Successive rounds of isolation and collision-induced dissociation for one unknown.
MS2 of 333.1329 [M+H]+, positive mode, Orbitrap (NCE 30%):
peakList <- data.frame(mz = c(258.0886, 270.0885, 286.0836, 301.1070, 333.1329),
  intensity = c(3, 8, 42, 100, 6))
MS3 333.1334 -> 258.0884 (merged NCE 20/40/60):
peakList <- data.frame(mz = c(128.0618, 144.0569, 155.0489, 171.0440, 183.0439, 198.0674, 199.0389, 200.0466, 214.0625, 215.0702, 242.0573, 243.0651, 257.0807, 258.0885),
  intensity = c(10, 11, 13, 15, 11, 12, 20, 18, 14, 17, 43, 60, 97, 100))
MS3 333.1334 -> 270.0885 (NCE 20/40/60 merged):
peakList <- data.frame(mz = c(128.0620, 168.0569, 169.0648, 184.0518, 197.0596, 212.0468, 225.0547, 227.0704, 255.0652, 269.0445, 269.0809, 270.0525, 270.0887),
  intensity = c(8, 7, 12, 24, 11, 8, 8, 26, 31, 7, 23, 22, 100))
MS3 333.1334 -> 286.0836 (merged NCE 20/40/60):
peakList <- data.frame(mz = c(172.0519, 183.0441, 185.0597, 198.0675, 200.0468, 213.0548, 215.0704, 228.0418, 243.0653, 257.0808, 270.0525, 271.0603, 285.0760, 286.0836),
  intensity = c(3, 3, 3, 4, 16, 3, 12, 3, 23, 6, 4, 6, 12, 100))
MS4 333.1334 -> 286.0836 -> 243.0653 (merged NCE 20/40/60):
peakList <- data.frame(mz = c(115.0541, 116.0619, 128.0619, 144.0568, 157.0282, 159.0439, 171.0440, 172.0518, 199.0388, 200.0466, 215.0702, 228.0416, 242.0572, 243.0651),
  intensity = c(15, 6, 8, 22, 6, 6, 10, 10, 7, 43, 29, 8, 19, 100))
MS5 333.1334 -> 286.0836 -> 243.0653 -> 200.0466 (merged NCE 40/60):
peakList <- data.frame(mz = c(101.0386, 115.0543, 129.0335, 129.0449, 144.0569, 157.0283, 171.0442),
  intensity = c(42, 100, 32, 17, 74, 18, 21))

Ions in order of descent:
C18H21O6+ -(C3H7O2)-> C15H14O4+
C18H21O6+ -(C2H7O2)-> C16H14O4+
C18H21O6+ -(C2H7O)-> C16H14O5+ -(C2H3O)-> C14H11O4+ -(C2H3O)-> C12H8O3+
FORMULA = C18H20O6
SMILES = COc1cc(OC)cc(OC)c1-c1cc(C(=O)OC)ccc1OC
NAME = methyl 2',4',6,6'-tetramethoxy[1,1'-biphenyl]-3-carboxylate
